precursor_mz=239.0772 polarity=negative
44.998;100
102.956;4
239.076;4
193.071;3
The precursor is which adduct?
[M+HCOO]-
State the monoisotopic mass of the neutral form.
194.0790
Formula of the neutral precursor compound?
C7H14O6
Precursor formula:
C8H15O8-
Molecule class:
Organic oxygen compounds > Organooxygen compounds
Origin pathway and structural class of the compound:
Carbohydrates > Polyols > Cyclitols
Q: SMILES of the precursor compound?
C1(O)C(O)C(O)C(O)C(O)C1OC
Best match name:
L-Quebrachitol
Organisms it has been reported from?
Glycine max, Medicago sativa and 70 more
MS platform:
Orbitrap ID-X
Energy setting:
15% (normalized)
